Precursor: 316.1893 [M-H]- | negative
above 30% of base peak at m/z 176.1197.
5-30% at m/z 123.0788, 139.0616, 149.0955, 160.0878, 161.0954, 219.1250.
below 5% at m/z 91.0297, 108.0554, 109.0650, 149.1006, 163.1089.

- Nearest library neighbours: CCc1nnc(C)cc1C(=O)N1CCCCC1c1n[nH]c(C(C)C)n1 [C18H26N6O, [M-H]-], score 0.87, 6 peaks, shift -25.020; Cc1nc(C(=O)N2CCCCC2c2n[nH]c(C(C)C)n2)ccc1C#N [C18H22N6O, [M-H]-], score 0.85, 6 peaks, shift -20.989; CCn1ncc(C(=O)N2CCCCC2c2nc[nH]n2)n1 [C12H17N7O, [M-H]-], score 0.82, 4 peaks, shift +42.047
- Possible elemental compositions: C15H23N7O (+0.5 ppm), C15H31N3S2 (+2.0 ppm), C12H24FN7O2 (-3.1 ppm), C19H27NO3 (-7.9 ppm), C15H28FN3OS (+9.0 ppm); 15 CHNOPSFCl formulas within 10 ppm
- Molecular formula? C15H23N7O
- Major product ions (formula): 219.1250 C11H15N4O-; 176.1197 C10H14N3-; 160.0878 C9H10N3-; 139.0616 C5H7N4O-
- Structural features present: amide, piperidine
- Identify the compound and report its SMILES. CCn1ncc(C(=O)N2CCCCC2c2n[nH]c(C(C)C)n2)n1
- Name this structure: 1-(2-ethyl-2H-1,2,3-triazole-4-carbonyl)-2-[5-(propan-2-yl)-1H-1,2,4-triazol-3-yl]piperidine
- Instrument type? Bruker timsTOF Pro 2
- Which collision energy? 40 eV
- CCS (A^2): 183.0
